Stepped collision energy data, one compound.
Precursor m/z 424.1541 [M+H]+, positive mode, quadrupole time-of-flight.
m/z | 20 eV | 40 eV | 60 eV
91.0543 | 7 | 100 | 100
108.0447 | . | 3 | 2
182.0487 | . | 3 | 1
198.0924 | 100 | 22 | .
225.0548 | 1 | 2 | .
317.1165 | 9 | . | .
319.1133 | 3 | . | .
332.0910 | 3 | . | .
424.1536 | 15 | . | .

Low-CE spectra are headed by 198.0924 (C13H12NO+); high-CE spectra are headed by 91.0543 (C7H7+).
FRAGMENTS: 198.0924 C13H12NO+, 91.0543 C7H7+
FORMULA: C22H22ClN5O2
NAME: N-{[2-(benzyloxy)pyridin-3-yl]methyl}-5-chloro-2-(pyrrolidin-1-yl)pyrimidine-4-carboxamide
SMILES: O=C(NCc1cccnc1OCc1ccccc1)c1nc(N2CCCC2)ncc1Cl
